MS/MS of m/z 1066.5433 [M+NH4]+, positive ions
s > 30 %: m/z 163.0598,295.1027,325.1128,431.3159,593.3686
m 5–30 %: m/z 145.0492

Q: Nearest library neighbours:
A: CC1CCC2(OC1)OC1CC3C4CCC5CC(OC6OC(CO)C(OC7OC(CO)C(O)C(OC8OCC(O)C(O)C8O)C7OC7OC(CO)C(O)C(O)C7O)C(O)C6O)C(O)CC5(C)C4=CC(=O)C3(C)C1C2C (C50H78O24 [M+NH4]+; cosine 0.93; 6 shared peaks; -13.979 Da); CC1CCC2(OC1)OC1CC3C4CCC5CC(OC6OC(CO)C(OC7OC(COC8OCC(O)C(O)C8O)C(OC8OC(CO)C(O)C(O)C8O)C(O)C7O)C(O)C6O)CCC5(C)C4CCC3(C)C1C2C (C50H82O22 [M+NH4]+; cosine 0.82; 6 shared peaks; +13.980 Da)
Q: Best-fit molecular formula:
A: C50H80O23
Q: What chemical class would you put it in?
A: Lipids and lipid-like molecules / Steroids and steroid derivatives
Q: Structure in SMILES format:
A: O1C2CC3C4CCC5CC(OC6OC(CO)C(OC7OC(CO)C(O)C(OC8OCC(O)C(O)C8O)C7OC7OC(CO)C(O)C(O)C7O)C(O)C6O)CCC5(C)C4CC(=O)C3(C)C2C(C)C12CCC(C)CO2
Q: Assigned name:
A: Terrestrosin D
Q: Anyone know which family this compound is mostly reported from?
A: Zygophyllaceae
Q: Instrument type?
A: Orbitrap ID-X
Q: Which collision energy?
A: 20% (normalized)
